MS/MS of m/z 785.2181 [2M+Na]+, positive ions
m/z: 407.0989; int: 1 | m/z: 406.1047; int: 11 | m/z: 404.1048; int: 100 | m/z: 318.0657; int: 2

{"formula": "C20H19N3O3S", "instrument": "Bruker timsTOF Pro 2", "collision_energy": "60 eV", "ccs": "270.0"}
